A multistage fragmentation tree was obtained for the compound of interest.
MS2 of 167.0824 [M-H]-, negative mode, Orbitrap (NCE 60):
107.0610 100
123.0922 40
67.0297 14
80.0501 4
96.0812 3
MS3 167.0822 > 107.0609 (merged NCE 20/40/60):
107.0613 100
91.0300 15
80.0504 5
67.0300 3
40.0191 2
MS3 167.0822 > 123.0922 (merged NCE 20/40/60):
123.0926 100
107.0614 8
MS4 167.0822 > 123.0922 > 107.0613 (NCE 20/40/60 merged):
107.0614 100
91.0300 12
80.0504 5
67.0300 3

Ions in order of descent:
C8H11N2O2- -(C2H4O2)-> C6H7N2-
C8H11N2O2- -(CO2)-> C7H11N2- -(CH4)-> C6H7N2-
formula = C8H12N2O2
smiles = CC(C)(C)c1[nH]cnc1C(=O)O
